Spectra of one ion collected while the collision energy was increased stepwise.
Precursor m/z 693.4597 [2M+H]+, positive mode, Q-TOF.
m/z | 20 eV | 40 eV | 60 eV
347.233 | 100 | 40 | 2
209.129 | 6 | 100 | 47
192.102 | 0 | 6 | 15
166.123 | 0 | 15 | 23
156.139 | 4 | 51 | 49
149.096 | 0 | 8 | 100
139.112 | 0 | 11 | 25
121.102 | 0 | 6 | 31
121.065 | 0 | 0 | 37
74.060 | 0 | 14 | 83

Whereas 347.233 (C20H31N2O3+) is the most intense fragment under gentle conditions, 149.096 (C10H13O+) prevails under harsh ones.
Neutral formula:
C20H30N2O3
Proposed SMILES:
COc1cccc(CC(C)NC(=O)NC2CCOC3(CCCC3)C2)c1
